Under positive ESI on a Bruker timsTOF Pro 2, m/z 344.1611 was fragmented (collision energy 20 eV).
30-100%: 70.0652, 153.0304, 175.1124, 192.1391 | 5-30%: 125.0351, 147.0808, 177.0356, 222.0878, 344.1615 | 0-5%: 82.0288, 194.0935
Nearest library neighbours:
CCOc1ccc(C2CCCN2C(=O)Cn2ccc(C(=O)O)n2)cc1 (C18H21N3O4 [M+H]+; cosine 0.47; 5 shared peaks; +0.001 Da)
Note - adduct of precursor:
[M+H]+
Formulas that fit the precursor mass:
C18H21N3O4 (+1.8 ppm), C12H30N3O2PS2 (+6.2 ppm), C11H26FN5O2S2 (+7.7 ppm); 50 CHNOPSFCl formulas within 10 ppm
State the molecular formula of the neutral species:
C18H21N3O4
Deduce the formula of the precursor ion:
C18H22N3O4+
Structure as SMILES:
CCOc1ccc(C2CCCN2C(=O)Cn2ccc(=O)[nH]c2=O)cc1
